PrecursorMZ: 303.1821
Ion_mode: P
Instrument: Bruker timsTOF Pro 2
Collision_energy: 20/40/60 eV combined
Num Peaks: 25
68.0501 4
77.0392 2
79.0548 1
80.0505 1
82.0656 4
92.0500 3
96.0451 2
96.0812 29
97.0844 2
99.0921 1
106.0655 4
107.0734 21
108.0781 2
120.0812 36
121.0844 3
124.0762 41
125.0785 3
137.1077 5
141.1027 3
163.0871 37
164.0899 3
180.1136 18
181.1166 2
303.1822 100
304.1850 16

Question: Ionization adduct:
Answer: [M+H]+
Question: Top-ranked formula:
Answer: C16H22N4O2
Question: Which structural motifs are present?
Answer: lactam; urea; pyridine
Question: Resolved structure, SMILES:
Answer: Cc1ccc(CCNC(=O)NC2CC(=O)N(C3CC3)C2)cn1
Question: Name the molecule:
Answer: 3-(1-cyclopropyl-5-oxopyrrolidin-3-yl)-1-[2-(6-methylpyridin-3-yl)ethyl]urea
